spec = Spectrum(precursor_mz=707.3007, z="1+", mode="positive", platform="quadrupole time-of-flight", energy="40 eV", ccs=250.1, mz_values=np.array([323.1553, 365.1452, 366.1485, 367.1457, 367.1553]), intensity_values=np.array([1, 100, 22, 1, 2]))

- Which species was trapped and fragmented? [2M+Na]+
- Formula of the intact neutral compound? C17H21F3N2O2
- Precursor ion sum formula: C34H42F6N4NaO4+
